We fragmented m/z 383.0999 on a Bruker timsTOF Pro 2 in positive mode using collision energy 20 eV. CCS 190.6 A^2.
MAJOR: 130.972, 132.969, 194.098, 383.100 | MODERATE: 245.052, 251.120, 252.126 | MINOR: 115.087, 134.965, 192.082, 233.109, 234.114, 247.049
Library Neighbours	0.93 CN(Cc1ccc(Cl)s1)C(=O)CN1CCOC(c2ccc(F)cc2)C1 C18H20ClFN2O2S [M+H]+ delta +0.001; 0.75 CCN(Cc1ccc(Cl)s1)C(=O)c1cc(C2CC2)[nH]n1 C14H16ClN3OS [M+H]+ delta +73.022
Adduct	[M+H]+
Candidate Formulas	C18H20ClFN2O2S (+2.1 ppm), C10H16ClF5N6O2 (-4.5 ppm), C10H17Cl2FN10O (-5.7 ppm), C10H21F3N4O4S2 (-7.9 ppm); 175 CHNOPSFCl formulas within 10 ppm
Formula	C18H20ClFN2O2S
Fragments	252.126 C13H17FN2O2+, 194.098 C11H13FNO+, 130.972 C5H4ClS+
Smiles	CN(Cc1ccc(Cl)s1)C(=O)CN1CCOC(c2ccccc2F)C1
Name	N-[(5-chlorothiophen-2-yl)methyl]-2-[2-(2-fluorophenyl)morpholin-4-yl]-N-methylacetamide
